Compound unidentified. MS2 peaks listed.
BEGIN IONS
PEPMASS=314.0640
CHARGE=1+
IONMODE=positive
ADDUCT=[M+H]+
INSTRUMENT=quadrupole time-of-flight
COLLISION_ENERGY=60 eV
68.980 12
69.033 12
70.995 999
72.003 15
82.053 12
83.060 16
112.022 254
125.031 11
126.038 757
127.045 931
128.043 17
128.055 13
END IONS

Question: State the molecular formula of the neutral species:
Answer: C12H15N3O3S2
Question: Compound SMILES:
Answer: CCc1nc(CS(=O)(=O)Cc2noc(C3CC3)n2)cs1
